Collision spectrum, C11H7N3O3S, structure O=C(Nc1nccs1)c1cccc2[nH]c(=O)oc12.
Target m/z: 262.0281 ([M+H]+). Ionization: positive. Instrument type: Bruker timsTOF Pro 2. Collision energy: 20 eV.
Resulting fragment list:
1) 101.0172 : 99 C3H5N2S+
2) 162.0189 : 100 C8H4NO3+
3) 244.0178 : 8 C11H6N3O2S+
4) 262.0284 : 71 C11H8N3O3S+
